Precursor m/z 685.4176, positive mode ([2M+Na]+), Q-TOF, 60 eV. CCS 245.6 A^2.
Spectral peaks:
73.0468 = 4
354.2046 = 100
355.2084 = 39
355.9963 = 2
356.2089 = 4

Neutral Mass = 331.2147
Formula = C20H29NO3
Precursor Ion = C40H58N2NaO6+
Fragments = 354.2046 C20H29NNaO3+
